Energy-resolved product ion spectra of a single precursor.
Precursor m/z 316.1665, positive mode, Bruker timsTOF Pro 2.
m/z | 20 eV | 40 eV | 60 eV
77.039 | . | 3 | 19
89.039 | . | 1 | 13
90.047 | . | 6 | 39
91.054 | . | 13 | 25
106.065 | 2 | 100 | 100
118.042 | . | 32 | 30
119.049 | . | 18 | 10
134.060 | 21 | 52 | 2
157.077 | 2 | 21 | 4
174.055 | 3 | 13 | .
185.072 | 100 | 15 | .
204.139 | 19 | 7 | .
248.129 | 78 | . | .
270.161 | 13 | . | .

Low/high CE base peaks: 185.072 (C11H9N2O+) / 106.065 (C7H8N+).
1. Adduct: [M+H]+
2. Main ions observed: 270.161 C16H20N3O+, 248.129 C14H18NO3+, 204.139 C13H18NO+, 185.072 C11H9N2O+, 174.055 C10H8NO2+, 157.077 C10H9N2+, 134.060 C8H8NO+, 119.049 C8H7O+
3. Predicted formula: C17H21N3O3
4. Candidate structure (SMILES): CCC(C)C(NC(=O)c1ccc(Cn2cccn2)cc1)C(=O)O
